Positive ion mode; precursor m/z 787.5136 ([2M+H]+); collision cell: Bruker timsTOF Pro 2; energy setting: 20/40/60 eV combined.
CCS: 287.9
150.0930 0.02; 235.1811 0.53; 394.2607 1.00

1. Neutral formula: C23H31N5O
2. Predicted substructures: amide; tertiary amine; benzene ring; piperidine
3. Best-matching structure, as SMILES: Cn1c(CN2CCC3(CC2)CC3C(=O)N2CCCCC2)nnc1-c1ccccc1
